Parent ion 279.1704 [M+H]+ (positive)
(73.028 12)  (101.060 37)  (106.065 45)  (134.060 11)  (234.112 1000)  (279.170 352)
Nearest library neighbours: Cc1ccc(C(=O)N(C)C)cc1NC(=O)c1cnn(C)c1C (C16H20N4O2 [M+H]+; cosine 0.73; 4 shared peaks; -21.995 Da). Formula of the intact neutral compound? C15H22N2O3. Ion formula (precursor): C15H23N2O3+. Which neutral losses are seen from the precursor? C2H7N (dimethylamine or ethylamine) to 234.112. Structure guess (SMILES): CCNCc1ccccc1NC(=O)C1OCCOC1C. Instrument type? Orbitrap ID-X. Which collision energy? NCE 20%.
